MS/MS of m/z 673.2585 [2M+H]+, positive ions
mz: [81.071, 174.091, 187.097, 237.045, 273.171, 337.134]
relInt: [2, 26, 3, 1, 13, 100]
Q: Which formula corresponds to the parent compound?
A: C15H20N4O3S
Q: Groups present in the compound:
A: aniline nitrogen; sulfonamide; benzene ring
Q: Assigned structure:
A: Cn1cnc(-c2cccc(NS(=O)(=O)CC3CCCCO3)c2)n1
Q: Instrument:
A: Bruker timsTOF Pro 2
Q: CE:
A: 40 eV
Q: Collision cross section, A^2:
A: 259.5
